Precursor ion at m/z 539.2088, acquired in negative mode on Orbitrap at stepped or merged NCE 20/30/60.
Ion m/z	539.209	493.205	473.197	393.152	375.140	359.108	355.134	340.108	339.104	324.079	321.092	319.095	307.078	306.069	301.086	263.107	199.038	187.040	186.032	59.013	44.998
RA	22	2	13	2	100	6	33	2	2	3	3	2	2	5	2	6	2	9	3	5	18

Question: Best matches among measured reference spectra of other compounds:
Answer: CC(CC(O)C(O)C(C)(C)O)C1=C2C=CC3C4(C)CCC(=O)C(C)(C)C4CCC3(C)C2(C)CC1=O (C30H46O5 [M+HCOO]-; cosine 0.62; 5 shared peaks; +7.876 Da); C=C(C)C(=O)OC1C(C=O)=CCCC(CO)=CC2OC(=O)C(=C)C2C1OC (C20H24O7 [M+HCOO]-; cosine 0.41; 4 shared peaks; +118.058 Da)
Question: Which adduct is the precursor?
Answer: [M+HCOO]-
Question: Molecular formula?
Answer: C26H32F2O7
Question: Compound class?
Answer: Lipids and lipid-like molecules > Steroids and steroid derivatives > Pregnane steroids
Question: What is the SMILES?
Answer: CC(=O)OCC(=O)C12OC(C)(C)OC1CC1C3CC(F)C4=CC(=O)C=CC4(C)C3(F)C(O)CC12C
Question: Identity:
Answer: fluocinonide
